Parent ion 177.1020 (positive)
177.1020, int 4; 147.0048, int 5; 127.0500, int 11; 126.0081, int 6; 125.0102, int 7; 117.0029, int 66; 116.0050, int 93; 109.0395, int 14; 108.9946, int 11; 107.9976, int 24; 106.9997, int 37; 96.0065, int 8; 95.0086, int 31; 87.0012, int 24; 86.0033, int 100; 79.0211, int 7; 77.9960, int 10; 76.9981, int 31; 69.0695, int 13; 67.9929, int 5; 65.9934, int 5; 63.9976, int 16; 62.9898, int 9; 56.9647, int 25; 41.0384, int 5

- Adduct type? [M+H-H2O]+
- Candidate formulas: C10H14N2O2 (-1.2 ppm), C5H15ClN6 (+3.2 ppm)
- Empirical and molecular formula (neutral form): C10H14N2O2
- Fragment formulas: 109.0395 C5H5N2O+, 69.0695 C5H9+, 41.0384 C3H5+
- Which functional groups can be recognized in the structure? carboxylic acid, pyrazole
- Propose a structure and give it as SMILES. Cc1cc(C(=O)O)nn1C(C)C1CC1
- Instrument: Orbitrap ID-X, MSn scans merged into one pseudo-MS2
- Collision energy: merged NCE 20/30/40/60
